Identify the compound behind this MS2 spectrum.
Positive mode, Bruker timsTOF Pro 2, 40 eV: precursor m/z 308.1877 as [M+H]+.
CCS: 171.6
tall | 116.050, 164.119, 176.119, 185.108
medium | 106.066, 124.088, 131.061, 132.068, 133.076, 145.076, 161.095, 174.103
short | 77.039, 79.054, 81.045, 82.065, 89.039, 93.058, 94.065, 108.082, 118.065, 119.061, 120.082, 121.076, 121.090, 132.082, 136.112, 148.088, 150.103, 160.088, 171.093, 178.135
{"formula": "C18H21N5", "smiles": "CN(C)c1ccc(C2CCCN2Cc2ccccc2C#N)nn1"}
